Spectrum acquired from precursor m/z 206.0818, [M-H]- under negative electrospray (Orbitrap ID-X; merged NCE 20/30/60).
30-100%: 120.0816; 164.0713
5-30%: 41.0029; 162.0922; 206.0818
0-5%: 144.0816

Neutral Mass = 207.0895
Formula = C11H13NO3
Name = 2-acetamido-3,5-dimethylbenzoic acid
Smiles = CC(=O)Nc1c(C)cc(C)cc1C(=O)O
